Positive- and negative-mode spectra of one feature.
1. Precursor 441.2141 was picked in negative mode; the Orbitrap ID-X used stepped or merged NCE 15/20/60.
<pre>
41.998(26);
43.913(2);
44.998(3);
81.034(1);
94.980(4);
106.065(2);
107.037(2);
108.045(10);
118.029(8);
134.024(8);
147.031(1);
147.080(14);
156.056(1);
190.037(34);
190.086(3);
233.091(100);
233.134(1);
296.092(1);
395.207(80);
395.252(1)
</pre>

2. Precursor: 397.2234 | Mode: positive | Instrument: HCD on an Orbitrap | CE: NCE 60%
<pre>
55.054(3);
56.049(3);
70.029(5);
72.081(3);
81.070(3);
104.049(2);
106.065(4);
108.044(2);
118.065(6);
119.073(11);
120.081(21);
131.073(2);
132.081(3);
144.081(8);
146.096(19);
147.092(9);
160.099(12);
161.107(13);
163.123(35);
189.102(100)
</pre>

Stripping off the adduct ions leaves 396.2159 from 441.2141 as [M+HCOO]-, 396.2161 from 397.2234 as [M+H]+.
Deduce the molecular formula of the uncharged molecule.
C22H28N4O3
Which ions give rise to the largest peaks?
from the [M+H]+ precursor, 189.102 C11H13N2O+; 163.123 C10H15N2+; 161.107 C10H13N2+; 146.096 C10H12N+; 120.081 C8H10N+
Best-matching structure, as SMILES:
CC(C)C(NC(=O)N1CCN(c2ccccc2)CC1)C(=O)Nc1ccc(O)cc1
